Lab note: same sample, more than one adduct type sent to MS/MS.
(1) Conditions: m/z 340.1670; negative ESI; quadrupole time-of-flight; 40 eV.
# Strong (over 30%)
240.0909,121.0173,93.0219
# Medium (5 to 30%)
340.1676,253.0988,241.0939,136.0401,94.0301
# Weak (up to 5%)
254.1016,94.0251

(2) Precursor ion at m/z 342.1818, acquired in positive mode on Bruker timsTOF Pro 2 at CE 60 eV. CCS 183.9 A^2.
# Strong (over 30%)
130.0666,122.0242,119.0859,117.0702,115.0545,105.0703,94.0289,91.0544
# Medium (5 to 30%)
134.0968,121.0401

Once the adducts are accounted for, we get 341.1743 from 340.1670 as [M-H]-; 341.1745 from 342.1818 as [M+H]+.
{"formula": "C19H23N3O3", "fragments": "from the [M-H]- precursor, 253.0988 C15H13N2O2-, 240.0909 C14H12N2O2-, 121.0173 C6H3NO2-, 94.0301 C5H4NO-, 93.0219 C5H3NO-", "smiles": "Cc1ccc(C(CN2CCOCC2)NC(=O)c2cccnc2O)cc1"}
